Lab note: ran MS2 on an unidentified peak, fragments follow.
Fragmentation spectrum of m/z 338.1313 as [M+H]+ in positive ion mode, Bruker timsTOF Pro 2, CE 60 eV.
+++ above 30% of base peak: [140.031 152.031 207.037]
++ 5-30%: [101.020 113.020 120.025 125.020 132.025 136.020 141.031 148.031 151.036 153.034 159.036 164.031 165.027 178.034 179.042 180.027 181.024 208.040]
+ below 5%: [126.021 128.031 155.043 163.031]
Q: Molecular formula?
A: C16H17F2N3O3
Q: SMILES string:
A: N(C)(C(=O)c1cnn(-c2ccc(F)cc2F)c1)C(C)C(=O)OCC
